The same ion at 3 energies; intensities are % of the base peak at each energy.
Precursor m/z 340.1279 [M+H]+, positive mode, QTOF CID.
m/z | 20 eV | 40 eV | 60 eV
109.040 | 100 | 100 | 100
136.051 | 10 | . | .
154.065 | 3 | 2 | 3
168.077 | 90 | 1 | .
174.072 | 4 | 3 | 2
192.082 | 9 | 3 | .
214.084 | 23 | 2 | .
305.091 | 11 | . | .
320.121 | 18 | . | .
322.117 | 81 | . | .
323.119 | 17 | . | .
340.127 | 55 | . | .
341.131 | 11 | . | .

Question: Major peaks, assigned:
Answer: 322.117 C16H15F3N3O+, 320.121 C16H16F2N3O2+, 305.091 C16H12F3N2O+, 214.084 C11H11F3N+, 168.077 C7H10N3O2+, 136.051 C6H6N3O+, 109.040 C5H5N2O+
Question: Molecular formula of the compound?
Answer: C16H16F3N3O2
Question: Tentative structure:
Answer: Cc1cc(C(=O)N2CC(O)CC2c2ccccc2C(F)(F)F)[nH]n1
